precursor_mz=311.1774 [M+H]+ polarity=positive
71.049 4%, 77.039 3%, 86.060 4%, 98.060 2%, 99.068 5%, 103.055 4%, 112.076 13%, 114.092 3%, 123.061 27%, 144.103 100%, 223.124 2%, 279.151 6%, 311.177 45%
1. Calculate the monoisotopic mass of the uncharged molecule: 310.1693
2. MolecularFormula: C16H23FN2O3
3. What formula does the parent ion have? C16H24FN2O3+
4. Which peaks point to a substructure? 77.039 = phenyl
5. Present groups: amide, methoxy, tertiary amine, benzene ring, morpholine, aryl fluoride
6. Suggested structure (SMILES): Fc1cc(CNC(=O)CN2CCOCC2COC)ccc1C
7. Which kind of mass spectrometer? Bruker timsTOF Pro 2
8. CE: stepped 20/40/60 eV
9. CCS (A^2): 175.9
